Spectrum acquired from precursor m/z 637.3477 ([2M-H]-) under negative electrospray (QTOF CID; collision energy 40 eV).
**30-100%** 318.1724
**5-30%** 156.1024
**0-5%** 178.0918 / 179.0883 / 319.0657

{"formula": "C18H25NO4", "smiles": "Cc1ccccc1C(CC(=O)O)NC(=O)CCC1CCOCC1"}
